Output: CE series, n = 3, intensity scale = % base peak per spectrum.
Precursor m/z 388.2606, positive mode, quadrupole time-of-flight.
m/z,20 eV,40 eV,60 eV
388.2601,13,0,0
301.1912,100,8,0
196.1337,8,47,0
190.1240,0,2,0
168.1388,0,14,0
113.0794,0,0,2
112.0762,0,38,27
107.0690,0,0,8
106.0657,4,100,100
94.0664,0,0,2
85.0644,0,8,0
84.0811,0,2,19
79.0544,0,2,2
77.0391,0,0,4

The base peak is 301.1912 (C18H25N2O2+) when the collision energy is low and 106.0657 (C7H8N+) when it is high.
Ionization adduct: [M+H]+. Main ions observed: 301.1912 C18H25N2O2+, 196.1337 C11H18NO2+, 168.1388 C10H18NO+, 112.0762 C6H10NO+, 106.0657 C7H8N+, 84.0811 C5H10N+. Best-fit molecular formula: C22H33N3O3. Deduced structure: CC(C)(C)C(=O)N1CCC(C(=O)Nc2ccc(CN3CCOCC3)cc2)CC1.
